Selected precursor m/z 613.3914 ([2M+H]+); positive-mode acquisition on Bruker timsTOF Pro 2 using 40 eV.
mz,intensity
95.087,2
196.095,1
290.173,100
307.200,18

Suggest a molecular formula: C15H25F3N2O. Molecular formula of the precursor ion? C30H51F6N4O2+. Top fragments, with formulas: 307.200 C15H26F3N2O+. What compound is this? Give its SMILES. CCC(CC)(CNC(=O)C1CC2CC(N)C2C1)C(F)(F)F.
